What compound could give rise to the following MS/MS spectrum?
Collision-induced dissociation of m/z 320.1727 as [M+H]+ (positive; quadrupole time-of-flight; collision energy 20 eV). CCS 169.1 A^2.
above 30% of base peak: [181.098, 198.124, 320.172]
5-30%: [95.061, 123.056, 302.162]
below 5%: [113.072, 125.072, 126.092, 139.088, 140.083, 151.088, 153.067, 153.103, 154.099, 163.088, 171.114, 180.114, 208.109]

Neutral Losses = H2O (water) to 302.162
Formula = C15H21N5O3
Smiles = CCn1cc(OC2COCC2NC(=O)Cc2cnn(C)c2)cn1
